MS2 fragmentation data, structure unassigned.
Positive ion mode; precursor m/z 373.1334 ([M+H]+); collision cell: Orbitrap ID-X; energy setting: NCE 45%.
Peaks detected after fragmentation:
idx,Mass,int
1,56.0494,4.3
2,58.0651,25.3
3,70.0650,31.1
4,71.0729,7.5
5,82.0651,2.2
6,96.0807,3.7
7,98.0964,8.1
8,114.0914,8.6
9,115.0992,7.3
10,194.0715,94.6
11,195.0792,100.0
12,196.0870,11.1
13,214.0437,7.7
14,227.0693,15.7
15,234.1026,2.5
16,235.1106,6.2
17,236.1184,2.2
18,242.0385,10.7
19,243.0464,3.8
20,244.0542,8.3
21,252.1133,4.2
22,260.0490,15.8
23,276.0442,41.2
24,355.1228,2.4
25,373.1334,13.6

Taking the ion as [M+H]+, the neutral mass is 373.1334 - 1.0073 = 372.1261 Da.
Of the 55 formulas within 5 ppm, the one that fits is C18H20N4O3S (+1.4 ppm, RDBE 11).
So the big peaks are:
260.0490 C12H10N3O2S+, loss of C6H11NO
242.0385 C12H8N3OS+, loss of C6H13NO2
196.0870 C12H10N3+, loss of C6H11NO3S
194.0715 C12H8N3+, loss of C6H13NO3S
114.0914 C6H12NO+, loss of C12H9N3O2S
70.0650 C4H8N+, loss of C14H13N3O3S
58.0651 C3H8N+, loss of C15H13N3O3S
Candidate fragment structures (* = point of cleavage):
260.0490 *S(=O)(=O)c1cccc(-c2cn3cccnc3n2)c1
196.0870 *c1cccc(-c2cn3cccnc3n2)c1
194.0715 *c1cccc(-c2cn3cccnc3n2)c1
114.0914 *N1CC(C)OC(C)C1
The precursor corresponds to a C18H20N4O3S species with structure CC1CN(S(=O)(=O)c2cccc(-c3cn4cccnc4n3)c2)CC(C)O1.
